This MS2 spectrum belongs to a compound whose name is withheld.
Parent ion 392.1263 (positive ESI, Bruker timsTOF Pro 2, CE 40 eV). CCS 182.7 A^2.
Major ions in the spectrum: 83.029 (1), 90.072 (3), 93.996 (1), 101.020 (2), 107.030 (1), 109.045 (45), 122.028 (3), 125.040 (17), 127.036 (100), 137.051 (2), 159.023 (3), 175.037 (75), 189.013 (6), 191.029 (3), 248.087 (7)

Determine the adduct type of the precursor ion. [M+H]+. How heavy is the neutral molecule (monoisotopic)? 391.1177. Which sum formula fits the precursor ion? C16H21F3N3O3S+. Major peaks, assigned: 175.037 C8H6F3O+, 127.036 C7H5F2+, 125.040 C7H6FO+, 109.045 C7H6F+. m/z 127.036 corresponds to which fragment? C7H5F2+. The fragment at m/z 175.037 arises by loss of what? C8H15N3O2S. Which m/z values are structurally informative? 109.045 = fluorobenzyl. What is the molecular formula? C16H20F3N3O3S. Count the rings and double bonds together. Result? 7. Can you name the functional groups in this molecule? sulfonamide; benzene ring; pyrazole; aryl fluoride. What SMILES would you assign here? CCN(C)S(=O)(=O)c1c(C)nn(Cc2cc(F)ccc2OC(F)F)c1C.
